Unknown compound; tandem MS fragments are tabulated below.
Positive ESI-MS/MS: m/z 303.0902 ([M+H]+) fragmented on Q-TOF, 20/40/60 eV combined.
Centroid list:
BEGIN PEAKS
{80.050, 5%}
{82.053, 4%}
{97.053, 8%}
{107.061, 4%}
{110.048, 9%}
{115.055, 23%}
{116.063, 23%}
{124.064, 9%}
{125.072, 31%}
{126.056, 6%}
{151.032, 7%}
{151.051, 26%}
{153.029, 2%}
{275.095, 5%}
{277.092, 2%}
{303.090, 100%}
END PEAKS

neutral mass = 302.0822
fragments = 151.051 C7H7N2O2+; 125.072 C6H9N2O+; 116.063 C9H8+
formula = C16H15ClN2O2
smiles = Cn1cc(NC(=O)C2(c3cccc(Cl)c3)CC2)ccc1=O
name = 1-(3-chlorophenyl)-N-(1-methyl-6-oxo-1,6-dihydropyridin-3-yl)cyclopropane-1-carboxamide
